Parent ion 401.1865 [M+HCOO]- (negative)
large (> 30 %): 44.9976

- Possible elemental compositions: C16H28N4O3S (+0.2 ppm), C15H30ClFN2O4 (+1.4 ppm), C24H24N2O (-1.6 ppm), C14H30FN2O5P (+1.9 ppm), C18H29ClN2O3 (+4.6 ppm); 24 CHNOPSFCl formulas within 5 ppm
- Which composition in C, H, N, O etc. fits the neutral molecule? C16H28N4O3S
- Putative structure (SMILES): CCC(C)NC(=O)C1CCN(S(=O)(=O)c2cn(C(C)C)cn2)CC1
- Name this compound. N-(BUTAN-2-YL)-1-{[1-(PROPAN-2-YL)-1H-IMIDAZOL-4-YL]SULFONYL}PIPERIDINE-4-CARBOXAMIDE
- Instrument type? Orbitrap ID-X
- Which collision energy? 20% (normalized)
